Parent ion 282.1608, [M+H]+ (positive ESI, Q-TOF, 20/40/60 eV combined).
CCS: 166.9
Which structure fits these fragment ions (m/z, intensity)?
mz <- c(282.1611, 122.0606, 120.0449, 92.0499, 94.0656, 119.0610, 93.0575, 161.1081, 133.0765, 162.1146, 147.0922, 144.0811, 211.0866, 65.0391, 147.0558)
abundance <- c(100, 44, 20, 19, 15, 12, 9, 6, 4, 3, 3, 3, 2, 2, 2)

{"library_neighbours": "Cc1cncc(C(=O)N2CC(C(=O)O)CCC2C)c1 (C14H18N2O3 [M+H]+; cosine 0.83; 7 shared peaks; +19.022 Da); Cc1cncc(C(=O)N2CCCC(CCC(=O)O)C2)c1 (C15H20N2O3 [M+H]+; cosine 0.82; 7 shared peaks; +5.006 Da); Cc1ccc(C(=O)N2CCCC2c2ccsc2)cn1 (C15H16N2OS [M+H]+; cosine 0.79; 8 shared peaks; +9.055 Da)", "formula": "C17H19N3O", "fragments": "122.0606 C7H8NO+, 120.0449 C7H6NO+, 119.0610 C7H7N2+, 94.0656 C6H8N+, 92.0499 C6H6N+", "groups": "amide; aniline nitrogen; benzene ring; pyridine", "smiles": "Cc1ccc(C(=O)N2CCC(C)Nc3ccccc32)cn1"}
